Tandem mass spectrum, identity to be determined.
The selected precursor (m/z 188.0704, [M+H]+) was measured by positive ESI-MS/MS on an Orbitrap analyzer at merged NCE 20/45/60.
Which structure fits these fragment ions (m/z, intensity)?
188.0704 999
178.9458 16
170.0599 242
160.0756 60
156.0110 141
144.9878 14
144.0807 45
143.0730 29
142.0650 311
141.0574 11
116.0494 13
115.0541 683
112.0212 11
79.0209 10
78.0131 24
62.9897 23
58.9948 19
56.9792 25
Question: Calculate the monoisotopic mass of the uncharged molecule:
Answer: 187.0633
Question: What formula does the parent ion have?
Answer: C11H10NO2+
Question: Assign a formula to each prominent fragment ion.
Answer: 170.0599 C11H8NO+; 160.0756 C10H10NO+; 144.0807 C10H10N+; 142.0650 C10H8N+
Question: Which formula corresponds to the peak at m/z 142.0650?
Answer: C10H8N+
Question: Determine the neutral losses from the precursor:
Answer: H2O (water) to 170.0599; CO (carbon monoxide) to 160.0756; CO2 (carbon dioxide) to 144.0807; CH2O2 (formic acid (or H2O + CO)) to 142.0650
Question: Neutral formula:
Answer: C11H9NO2
Question: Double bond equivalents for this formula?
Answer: 8
Question: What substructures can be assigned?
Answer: carboxylic acid, benzene ring, pyridine
Question: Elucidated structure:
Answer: OC(=O)c1cnc2ccccc2c1C
